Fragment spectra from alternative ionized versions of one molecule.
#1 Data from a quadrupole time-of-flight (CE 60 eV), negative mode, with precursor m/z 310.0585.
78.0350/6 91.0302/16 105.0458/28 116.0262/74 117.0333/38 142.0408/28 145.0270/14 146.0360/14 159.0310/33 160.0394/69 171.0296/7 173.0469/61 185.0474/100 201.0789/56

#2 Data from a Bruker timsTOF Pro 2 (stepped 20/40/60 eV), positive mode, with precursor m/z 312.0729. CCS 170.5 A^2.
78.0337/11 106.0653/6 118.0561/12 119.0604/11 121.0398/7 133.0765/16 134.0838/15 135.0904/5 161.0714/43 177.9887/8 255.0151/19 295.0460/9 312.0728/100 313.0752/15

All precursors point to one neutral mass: 311.0658 from 310.0585 as [M-H]-, 311.0656 from 312.0729 as [M+H]+.
Empirical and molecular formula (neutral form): C12H11F2N5OS. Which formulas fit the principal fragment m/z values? from the [M+H]+ precursor, 255.0151 C9H5F2N4OS+, 161.0714 C9H9N2O+, 133.0765 C8H9N2+, 119.0604 C7H7N2+, 78.0337 C5H4N+. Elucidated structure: O=C(Nc1nnc(C(F)F)s1)c1ccc(NC2CC2)nc1.
